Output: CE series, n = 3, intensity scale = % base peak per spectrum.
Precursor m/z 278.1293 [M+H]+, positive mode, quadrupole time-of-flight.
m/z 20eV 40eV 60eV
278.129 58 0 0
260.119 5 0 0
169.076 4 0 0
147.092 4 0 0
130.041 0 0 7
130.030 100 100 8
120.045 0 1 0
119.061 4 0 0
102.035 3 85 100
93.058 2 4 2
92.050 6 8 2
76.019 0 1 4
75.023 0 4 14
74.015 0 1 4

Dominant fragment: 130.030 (C8H4NO+) at low energy, 102.035 (C7H4N+) at high energy.
1. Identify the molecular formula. C17H15N3O
2. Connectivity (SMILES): C(c1ccccn1)N(C(=O)c1cccc(C#N)c1)C1CC1
